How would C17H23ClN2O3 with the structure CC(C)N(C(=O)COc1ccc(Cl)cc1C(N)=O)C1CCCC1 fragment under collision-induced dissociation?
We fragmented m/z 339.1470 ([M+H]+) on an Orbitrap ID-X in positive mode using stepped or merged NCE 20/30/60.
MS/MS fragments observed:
**abundant, above 30% of base peak** 154.9894 [C7H4ClO2+]; 212.0111 [C9H7ClNO3+]
**less abundant, 5-30%** 58.0650 [C3H8N+]; 69.0697 [C5H9+]; 171.9924; 184.0162 [C8H7ClNO2+]; 185.0002; 194.0005 [C9H5ClNO2+]; 254.0580 [C12H13ClNO3+]; 271.0845 [C12H16ClN2O3+]; 280.0740 [C14H15ClNO3+]; 322.1207 [C17H21ClNO3+]; 339.1459 [C17H24ClN2O3+]
**low abundance, below 5%** 84.0806 [C5H10N+]; 126.1276 [C8H16N+]; 129.0101 [C6H6ClO+]; 141.0102 [C7H6ClO+]; 151.0391; 157.0051 [C7H6ClO2+]; 179.0704
